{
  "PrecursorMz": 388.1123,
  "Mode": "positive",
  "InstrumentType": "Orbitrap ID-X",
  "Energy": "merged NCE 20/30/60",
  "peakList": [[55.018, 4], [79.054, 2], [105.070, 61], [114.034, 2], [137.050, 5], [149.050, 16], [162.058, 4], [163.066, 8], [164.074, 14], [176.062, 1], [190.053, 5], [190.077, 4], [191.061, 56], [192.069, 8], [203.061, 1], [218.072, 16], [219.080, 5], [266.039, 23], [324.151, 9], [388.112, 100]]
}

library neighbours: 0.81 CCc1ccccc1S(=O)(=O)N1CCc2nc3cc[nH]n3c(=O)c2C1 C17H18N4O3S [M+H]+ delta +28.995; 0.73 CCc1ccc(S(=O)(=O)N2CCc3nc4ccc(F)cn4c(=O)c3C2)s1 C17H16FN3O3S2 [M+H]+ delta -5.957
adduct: [M+H]+
formula: C19H18FN3O3S
groups: sulfonamide, benzene ring, pyridine, pyrimidine, aryl fluoride
smiles: Cc1cccc(CS(=O)(=O)N2CCc3nc4ccc(F)cn4c(=O)c3C2)c1
